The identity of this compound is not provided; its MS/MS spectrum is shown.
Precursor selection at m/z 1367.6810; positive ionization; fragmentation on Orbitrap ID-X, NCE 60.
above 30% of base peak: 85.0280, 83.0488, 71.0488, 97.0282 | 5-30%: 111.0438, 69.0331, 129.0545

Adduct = [M+H]+
Formula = C65H106O30
Smiles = C1(C)(C)CCC2(C(=O)OC3OC(COC4OC(CO)C(OC5OC(C)C(O)C(O)C5O)C(O)C4O)C(O)C(O)C3O)CCC3(C)C(=CCC4C5(C)CCC(OC6OCC(O)C(O)C6OC6OC(CO)C(O)C(O)C6OC6OC(C)C(O)C(O)C6O)C(C)(C)C5CCC43C)C2C1
Name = Raddeanoside R8
